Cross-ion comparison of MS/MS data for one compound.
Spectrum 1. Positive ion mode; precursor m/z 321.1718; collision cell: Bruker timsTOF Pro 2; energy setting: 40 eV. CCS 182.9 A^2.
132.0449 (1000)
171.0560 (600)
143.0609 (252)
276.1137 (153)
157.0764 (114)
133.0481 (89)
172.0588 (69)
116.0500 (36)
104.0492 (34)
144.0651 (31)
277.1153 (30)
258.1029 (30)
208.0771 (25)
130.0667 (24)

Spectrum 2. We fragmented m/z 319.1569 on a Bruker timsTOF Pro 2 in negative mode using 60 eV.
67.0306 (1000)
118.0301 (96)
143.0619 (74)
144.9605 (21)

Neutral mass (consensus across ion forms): 320.1645 from 321.1718 as [M+H]+, 320.1642 from 319.1569 as [M-H]-
Q: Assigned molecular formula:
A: C19H20N4O
Q: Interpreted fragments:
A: from the [M+H]+ precursor, 276.1137 C17H14N3O+, 171.0560 C10H7N2O+, 157.0764 C10H9N2+, 143.0609 C9H7N2+, 132.0449 C8H6NO+
Q: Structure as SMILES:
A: CCNCc1ccccc1NC(=O)c1cccc(-n2cccn2)c1
